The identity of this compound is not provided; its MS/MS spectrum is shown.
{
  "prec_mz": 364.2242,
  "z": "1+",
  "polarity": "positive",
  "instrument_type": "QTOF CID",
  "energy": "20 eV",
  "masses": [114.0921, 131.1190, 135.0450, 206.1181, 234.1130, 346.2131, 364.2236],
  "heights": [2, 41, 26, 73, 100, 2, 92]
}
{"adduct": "[M+H]+", "formula": "C19H29N3O4", "groups": "amide; methoxy; tertiary amine; benzene ring; morpholine", "smiles": "COc1ccccc1C(=O)NC(C(=O)NCC1CN(C)CCO1)C(C)C"}
